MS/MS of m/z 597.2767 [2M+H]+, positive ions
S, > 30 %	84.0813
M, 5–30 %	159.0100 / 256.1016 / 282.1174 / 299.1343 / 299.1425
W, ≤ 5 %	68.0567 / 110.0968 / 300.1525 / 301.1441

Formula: C14H22N2O3S
Fragments: 299.1425 C14H23N2O3S+; 282.1174 C14H20NO3S+; 84.0813 C5H10N+
Rdbe: 5
Smiles: Cc1cc(S(=O)(=O)N(C)C2CC3CCC(C2)N3)c(C)o1
Instrument: Bruker timsTOF Pro 2
Collision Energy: 60 eV
Ccs: 244.2
